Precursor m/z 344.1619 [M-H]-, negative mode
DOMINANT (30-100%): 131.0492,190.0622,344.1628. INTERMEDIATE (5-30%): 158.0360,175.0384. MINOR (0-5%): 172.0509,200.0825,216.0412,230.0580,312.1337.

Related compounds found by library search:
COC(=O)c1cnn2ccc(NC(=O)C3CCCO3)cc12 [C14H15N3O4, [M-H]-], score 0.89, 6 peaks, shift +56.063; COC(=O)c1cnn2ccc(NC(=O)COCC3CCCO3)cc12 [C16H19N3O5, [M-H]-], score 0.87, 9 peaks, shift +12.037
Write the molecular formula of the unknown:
C18H23N3O4
Ring/double-bond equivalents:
9
What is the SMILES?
CCC1CC(CC(=O)Nc2ccn3ncc(C(=O)OC)c3c2)CCO1
Title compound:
methyl 5-[2-(2-ethyloxan-4-yl)acetamido]pyrazolo[1,5-a]pyridine-3-carboxylate
Instrument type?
Bruker timsTOF Pro 2
Which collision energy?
40 eV
CCS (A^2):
191.4
